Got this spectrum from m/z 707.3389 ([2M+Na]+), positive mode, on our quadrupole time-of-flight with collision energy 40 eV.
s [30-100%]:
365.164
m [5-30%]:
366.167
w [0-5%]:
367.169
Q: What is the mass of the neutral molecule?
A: 342.1744
Q: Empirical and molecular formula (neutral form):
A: C20H23FN2O2
Q: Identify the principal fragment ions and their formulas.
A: 365.164 C20H23FN2NaO2+
